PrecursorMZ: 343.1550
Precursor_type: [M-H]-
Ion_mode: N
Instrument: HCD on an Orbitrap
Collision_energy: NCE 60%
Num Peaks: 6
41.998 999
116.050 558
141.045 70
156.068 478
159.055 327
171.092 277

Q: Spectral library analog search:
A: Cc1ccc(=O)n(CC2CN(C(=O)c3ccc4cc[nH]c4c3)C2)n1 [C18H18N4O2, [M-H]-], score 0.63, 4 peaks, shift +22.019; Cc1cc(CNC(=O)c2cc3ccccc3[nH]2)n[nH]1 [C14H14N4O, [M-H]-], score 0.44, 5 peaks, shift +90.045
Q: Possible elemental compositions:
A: C12H26ClFN4O4 (-1.1 ppm), C15H25ClN4O3 (+2.2 ppm), C14H30Cl2N2O3 (-3.1 ppm), C13H21F5N4O (-3.7 ppm), C21H20N4O (-4.2 ppm); 26 CHNOPSFCl formulas within 5 ppm
Q: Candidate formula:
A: C21H20N4O
Q: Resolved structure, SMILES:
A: c1cc(CCNC(=O)c2cc3ccccc3[nH]2)ccc1-c1ccnn1C
